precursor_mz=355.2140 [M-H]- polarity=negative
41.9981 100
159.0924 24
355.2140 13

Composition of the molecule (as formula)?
C20H28N4O2
Proposed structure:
O=C(NCCc1c[nH]c2ccccc12)N1CCCC1CN1CCOCC1
Which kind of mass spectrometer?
Orbitrap ID-X
Which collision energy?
NCE 45%
